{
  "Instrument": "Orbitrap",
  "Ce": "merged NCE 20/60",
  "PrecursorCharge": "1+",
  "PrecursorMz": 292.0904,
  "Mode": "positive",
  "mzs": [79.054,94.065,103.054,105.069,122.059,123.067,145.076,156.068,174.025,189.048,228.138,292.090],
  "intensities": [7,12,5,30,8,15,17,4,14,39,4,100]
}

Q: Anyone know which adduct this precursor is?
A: [M+H-2H2O]+
Q: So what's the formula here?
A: C17H17N3O2S
Q: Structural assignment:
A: Cn1cccc1C(O)CNC(=O)c1csc(-c2ccccc2)n1
